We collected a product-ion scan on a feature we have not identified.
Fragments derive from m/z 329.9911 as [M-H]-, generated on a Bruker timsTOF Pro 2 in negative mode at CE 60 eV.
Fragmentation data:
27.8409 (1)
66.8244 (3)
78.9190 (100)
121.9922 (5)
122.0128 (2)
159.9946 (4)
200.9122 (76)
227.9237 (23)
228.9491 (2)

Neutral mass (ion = [M-H]-): 329.9911 + 1.0073 = 330.9984 Da.
Elemental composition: C11H14BrN3O2S, -1.9 ppm, RDBE 6.
Going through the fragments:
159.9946 C7H2N3S-, loss of C4H11BrO2
78.9190 Br-, loss of C11H13N3O2S; bromide
Proposed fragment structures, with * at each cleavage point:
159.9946 *CNc1ncc2scc(*)c2n1
Our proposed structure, CC(CO)(CO)CNc1ncc2scc(Br)c2n1, matches the formula C11H14BrN3O2S.
